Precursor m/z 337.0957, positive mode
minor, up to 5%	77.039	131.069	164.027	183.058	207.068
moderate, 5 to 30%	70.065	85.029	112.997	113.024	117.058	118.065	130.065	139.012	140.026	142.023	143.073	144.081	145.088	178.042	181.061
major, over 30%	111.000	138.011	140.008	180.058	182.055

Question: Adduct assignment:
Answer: [M+H]+
Question: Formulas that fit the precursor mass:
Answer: C16H17ClN2O4 (+2.2 ppm), C10H18ClN6O3P (+5.3 ppm), C16H17ClF4O (-5.9 ppm), C12H23Cl2FO5 (-6.6 ppm); 97 CHNOPSFCl formulas within 10 ppm
Question: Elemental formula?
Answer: C16H17ClN2O4
Question: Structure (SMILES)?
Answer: O=C(O)C1CC1C(=O)NC1CCCN(c2ccccc2Cl)C1=O
Question: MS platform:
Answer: Bruker timsTOF Pro 2
Question: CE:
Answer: 60 eV
Question: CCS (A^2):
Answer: 179.0
